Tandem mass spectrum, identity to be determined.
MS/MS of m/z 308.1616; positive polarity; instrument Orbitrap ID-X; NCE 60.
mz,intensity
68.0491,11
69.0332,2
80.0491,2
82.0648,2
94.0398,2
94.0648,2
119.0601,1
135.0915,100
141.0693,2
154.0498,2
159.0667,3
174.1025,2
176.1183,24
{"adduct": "[M+H]+", "neutral_mass": "307.1545", "precursor_ion": "C16H18N7+", "fragments": "176.1183 C10H14N3+; 68.0491 C4H6N+", "formula": "C16H17N7", "rdbe": "12", "groups": "aniline nitrogen, nitrile, pyrimidine", "smiles": "CN(c1ccnc(C2CC2)n1)C1CN(c2nccnc2C#N)C1"}
